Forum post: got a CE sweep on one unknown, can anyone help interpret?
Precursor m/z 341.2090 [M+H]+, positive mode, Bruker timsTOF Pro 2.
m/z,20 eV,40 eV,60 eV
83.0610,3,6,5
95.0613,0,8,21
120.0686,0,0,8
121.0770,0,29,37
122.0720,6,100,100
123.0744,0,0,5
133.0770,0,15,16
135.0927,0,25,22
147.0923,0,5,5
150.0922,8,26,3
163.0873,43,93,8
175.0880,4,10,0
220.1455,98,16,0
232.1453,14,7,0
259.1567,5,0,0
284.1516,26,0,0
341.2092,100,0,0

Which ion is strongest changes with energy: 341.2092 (C18H25N6O+) at the low end, 122.0720 (C6H8N3+) at the high end.
{"fragments": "284.1516 C15H18N5O+; 232.1453 C13H18N3O+; 220.1455 C12H18N3O+; 175.0880 C10H11N2O+; 163.0873 C9H11N2O+; 150.0922 C9H12NO+; 135.0927 C8H11N2+; 133.0770 C8H9N2+", "formula": "C18H24N6O", "smiles": "C1CC(CNc2cc(C)ncn2)C(c2nccn2C)N(C2CC2)C1=O"}
